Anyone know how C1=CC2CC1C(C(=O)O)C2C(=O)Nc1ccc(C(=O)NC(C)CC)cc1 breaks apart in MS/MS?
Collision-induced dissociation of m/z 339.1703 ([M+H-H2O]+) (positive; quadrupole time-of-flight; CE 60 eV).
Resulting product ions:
77.0387:0.26 116.0498:0.47 118.0656:0.10 128.0496:0.73 132.0447:0.34 144.0450:0.34 146.0608:0.76 172.0398:0.74 174.0553:0.77 199.0507:0.06 200.0348:1.00 217.0609:0.11
Ion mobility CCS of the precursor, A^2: 189.5
